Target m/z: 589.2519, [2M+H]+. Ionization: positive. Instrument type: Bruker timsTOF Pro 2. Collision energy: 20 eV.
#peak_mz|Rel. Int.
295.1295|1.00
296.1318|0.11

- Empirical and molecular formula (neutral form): C14H18N2O5
- What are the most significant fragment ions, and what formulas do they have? 295.1295 C14H19N2O5+
- Predicted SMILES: COC(=O)Cc1occc1C(=O)NC1CCC(=O)N(C)C1
